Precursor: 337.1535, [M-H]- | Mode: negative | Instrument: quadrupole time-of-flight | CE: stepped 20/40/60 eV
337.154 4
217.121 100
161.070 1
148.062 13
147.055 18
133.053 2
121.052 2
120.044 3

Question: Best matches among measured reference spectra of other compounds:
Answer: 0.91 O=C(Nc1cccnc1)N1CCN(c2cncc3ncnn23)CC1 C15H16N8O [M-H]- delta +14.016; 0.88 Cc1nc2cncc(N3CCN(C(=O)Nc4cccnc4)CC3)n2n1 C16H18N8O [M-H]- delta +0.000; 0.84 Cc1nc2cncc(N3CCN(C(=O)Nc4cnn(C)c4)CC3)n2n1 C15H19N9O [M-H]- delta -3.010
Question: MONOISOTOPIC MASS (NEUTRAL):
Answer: 338.1604
Question: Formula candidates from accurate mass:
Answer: C14H27ClN2O5 (-0.2 ppm), C16H18N8O (+1.2 ppm), C21H20F2N2 (+3.9 ppm), C18H24F2N2S (-6.1 ppm); 44 CHNOPSFCl formulas within 10 ppm
Question: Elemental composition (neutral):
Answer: C16H18N8O
Question: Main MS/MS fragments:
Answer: 217.121 C10H13N6-; 148.062 C6H6N5-; 147.055 C8H7N2O-
Question: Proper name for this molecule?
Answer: 4-{2-methyl-[1,2,4]triazolo[1,5-a]pyrazin-5-yl}-N-(pyridin-4-yl)piperazine-1-carboxamide
Question: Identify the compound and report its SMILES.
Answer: Cc1nc2cncc(N3CCN(C(=O)Nc4ccncc4)CC3)n2n1
